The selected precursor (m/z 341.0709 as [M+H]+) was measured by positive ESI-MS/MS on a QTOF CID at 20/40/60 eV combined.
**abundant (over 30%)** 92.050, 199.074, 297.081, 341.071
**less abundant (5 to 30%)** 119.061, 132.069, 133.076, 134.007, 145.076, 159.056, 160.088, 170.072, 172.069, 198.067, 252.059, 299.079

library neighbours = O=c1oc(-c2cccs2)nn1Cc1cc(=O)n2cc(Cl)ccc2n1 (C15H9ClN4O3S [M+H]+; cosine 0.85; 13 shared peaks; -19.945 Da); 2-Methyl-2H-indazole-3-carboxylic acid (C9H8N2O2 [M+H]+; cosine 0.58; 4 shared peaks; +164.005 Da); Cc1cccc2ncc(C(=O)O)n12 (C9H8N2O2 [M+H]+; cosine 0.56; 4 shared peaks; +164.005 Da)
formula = C16H12N4O3S
fragments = 297.081 C15H13N4OS+, 132.069 C8H8N2+, 119.061 C7H7N2+
smiles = Cc1cccn2c(=O)cc(Cn3nc(-c4cccs4)oc3=O)nc12
